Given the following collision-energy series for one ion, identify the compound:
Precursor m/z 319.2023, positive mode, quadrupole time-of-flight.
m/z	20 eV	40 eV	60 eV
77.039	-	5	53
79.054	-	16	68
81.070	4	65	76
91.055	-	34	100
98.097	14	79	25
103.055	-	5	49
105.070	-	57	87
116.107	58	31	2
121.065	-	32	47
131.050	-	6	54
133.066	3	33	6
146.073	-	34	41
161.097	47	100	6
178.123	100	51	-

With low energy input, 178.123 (C11H16NO+) is the prominent product ion; with high energy input, 91.055 (C7H7+) is.
adduct: [M+H]+
fragments: 178.123 C11H16NO+, 161.097 C11H13O+, 146.073 C10H10O+, 133.066 C9H9O+, 131.050 C9H7O+, 121.065 C8H9O+, 116.107 C6H14NO+, 105.070 C8H9+
formula: C18H26N2O3
smiles: COc1ccccc1C1(CNC(=O)NCC2CCCC2O)CC1
